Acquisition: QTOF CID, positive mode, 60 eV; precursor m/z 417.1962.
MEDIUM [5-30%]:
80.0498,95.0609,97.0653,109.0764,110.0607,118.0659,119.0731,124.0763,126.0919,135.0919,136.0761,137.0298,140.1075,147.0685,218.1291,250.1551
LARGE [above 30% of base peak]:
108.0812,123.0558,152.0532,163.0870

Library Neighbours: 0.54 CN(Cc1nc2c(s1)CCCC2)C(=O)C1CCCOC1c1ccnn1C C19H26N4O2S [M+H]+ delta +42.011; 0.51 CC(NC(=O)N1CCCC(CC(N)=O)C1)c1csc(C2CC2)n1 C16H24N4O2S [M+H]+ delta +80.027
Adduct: [M+H]+
Neutral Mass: 416.1882
Formula: C21H28N4O3S
Precursor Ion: C21H29N4O3S+
Fragments: 163.0870 C9H11N2O+; 152.0532 C8H10NS+; 123.0558 C6H7N2O+
Smiles: COC1(c2nc(C3CC3)no2)CCN(C(C)C(=O)Nc2cccc(SC)c2)CC1
